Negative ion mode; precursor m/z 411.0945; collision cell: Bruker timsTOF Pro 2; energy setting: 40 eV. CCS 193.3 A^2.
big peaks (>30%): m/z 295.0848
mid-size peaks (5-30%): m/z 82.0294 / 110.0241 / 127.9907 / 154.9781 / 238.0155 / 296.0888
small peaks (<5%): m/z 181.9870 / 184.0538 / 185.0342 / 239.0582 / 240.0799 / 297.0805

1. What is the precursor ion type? [M+HCOO]-
2. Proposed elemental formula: C15H18ClF3N2O3
3. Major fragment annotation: 295.0848 C14H16ClN2O3-, 110.0241 C5H4NO2-, 82.0294 C4H4NO-
4. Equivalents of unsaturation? 6
5. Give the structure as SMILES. CC(C)COc1ncc(C(=O)N2CCC(O)(C(F)(F)F)C2)cc1Cl
